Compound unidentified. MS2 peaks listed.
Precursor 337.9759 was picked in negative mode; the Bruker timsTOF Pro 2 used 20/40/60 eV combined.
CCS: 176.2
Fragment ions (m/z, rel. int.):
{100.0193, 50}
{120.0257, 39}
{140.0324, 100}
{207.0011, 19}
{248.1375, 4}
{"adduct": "[M-H]-", "formula": "C10H9BrF3N3O2", "smiles": "O=C(Nc1ccncc1Br)N1CC(O)(C(F)(F)F)C1"}
